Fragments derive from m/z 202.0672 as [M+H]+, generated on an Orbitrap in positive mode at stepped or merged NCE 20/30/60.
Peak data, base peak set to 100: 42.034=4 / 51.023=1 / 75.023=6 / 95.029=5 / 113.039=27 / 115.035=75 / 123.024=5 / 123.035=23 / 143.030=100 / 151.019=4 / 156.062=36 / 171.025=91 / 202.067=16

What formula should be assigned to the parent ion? C9H10F2NO2+
Which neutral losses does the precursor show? CH5N (methylamine) to 171.025, CH2O2 (formic acid (or H2O + CO)) to 156.062
Based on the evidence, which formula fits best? C9H9F2NO2
Any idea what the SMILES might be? Fc1ccc(C(NC)C(=O)O)c(F)c1
What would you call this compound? 2-(2,4-difluorophenyl)-2-(methylamino)acetic acid
